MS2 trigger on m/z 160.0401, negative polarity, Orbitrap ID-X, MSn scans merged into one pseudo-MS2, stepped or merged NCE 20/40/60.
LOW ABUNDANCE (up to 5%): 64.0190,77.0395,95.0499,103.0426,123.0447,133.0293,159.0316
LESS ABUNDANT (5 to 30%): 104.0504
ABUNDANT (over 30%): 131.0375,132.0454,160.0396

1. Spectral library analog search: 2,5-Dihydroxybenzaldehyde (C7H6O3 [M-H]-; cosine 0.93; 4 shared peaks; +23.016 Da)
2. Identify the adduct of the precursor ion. [M-H]-
3. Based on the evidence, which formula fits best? C9H7NO2
4. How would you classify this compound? Quinolines and derivatives
5. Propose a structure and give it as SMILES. Oc1cnc2c(O)cccc2c1
6. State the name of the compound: Jineol
7. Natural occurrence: Scolopendra subspinipes
